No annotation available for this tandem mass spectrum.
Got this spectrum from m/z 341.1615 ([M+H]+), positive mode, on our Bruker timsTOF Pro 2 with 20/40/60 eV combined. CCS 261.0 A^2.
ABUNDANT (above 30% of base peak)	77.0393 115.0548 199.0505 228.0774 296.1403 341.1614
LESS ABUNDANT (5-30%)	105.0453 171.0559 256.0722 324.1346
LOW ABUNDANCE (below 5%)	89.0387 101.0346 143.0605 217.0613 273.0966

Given [M+H]+, one obtains M = 341.1615 - 1.0073 = 340.1542 Da.
Filtering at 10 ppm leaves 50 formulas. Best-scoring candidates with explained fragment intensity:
C11H20N10OS 0.0 ppm, 99%
C9H22FN8O3P +1.7 ppm, 92%
C18H20N4O3 +2.0 ppm, 100%
C13H21ClN8O +4.5 ppm, 96%
Tie-break: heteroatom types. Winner C18H20N4O3 (+2.0 ppm, RDBE 11); runner-up C11H20N10OS needs more element kinds.
Proposed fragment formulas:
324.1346 C18H18N3O3+, loss of ammonia (H3N)
296.1403 C17H18N3O2+, loss of formamide (or NH3 + CO) (CH3NO)
228.0774 C12H10N3O2+, loss of C6H11NO
199.0505 C11H7N2O2+, loss of C7H14N2O
77.0393 C6H5+, loss of C12H16N4O3; phenyl
Proposed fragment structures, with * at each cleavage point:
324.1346 *C(=O)CN(C(=O)c1ccc(=O)n(-c2ccccc2)n1)C1CCCC1
296.1403 *CN(C(=O)c1ccc(=O)n(-c2ccccc2)n1)C1CCCC1
228.0774 *CN(*)C(=O)c1ccc(=O)n(-c2ccccc2)n1
199.0505 *C(=O)c1ccc(=O)n(-c2ccccc2)n1
In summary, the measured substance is NC(=O)CN(C(=O)c1ccc(=O)n(-c2ccccc2)n1)C1CCCC1, of composition C18H20N4O3.
